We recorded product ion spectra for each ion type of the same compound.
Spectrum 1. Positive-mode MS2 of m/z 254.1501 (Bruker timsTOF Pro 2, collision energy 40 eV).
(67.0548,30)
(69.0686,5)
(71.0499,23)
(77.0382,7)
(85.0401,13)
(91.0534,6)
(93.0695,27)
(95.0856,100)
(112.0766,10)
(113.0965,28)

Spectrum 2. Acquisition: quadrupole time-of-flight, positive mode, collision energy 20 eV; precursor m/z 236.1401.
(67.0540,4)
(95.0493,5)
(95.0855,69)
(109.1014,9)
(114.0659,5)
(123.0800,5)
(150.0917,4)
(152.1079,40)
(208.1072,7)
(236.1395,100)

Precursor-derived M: 253.1428 from 254.1501 as [M+H]+, 253.1434 from 236.1401 as [M+H-H2O]+.
Which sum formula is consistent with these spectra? C12H19N3O3. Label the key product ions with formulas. from the [M+H]+ precursor, 113.0965 C7H13O+; 95.0856 C7H11+; 93.0695 C7H9+; 71.0499 C4H7O+; 67.0548 C5H7+. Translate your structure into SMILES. CCC1OCCCC1C(=O)NCc1nc(C)no1.
